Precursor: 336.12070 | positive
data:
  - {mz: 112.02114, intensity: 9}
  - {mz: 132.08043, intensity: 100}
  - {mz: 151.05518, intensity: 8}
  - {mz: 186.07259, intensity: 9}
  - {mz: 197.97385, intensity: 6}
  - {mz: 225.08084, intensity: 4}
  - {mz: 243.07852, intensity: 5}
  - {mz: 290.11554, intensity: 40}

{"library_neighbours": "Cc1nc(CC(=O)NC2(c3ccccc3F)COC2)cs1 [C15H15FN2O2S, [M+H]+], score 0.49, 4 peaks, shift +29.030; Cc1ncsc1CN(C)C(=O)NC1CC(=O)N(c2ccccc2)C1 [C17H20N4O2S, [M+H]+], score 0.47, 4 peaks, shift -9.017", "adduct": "[M+H]+", "formula": "C18H16F3NO2", "smiles": "O=C(C(O)c1cccc(C(F)(F)F)c1)N1CCc2ccccc2C1", "instrument": "Orbitrap ID-X", "collision_energy": "NCE 20"}
